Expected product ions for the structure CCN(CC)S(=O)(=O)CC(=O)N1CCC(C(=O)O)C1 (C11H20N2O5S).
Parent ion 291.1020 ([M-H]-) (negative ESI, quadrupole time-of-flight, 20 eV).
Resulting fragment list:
**s, >30%** 114.0556 [C5H8NO2-],138.0558 [C7H8NO2-],148.0073 [C4H6NO3S-],176.0391 [C6H10NO3S-],218.0127 [C7H8NO5S-]
**m, 5-30%** 98.0607 [C5H8NO-],154.0510 [C7H8NO3-],291.1022 [C11H19N2O5S-]
**w, <5%** 150.0593 [C5H12NO2S-]
